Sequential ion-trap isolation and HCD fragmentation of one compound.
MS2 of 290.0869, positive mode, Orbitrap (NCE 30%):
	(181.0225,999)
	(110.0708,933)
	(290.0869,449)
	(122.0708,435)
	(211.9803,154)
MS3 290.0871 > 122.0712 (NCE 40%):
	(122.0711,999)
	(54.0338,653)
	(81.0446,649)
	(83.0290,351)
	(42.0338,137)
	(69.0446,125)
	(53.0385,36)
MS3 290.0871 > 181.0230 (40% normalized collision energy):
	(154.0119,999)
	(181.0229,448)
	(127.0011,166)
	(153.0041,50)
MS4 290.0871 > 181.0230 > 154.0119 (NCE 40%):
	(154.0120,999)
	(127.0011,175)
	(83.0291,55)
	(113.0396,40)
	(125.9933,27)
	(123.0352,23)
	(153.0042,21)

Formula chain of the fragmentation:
C13H13FN5S+ -(C7H5FN2S)-> C6H8N3+
C13H13FN5S+ -(C5H7N3)-> C8H6FN2S+ -(CHN)-> C7H5FNS+
- What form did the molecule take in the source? [M+H]+
- Suggest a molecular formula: C13H12FN5S
- SMILES: Cc1nc(C2CN(c3nc4cccc(F)c4s3)C2)n[nH]1
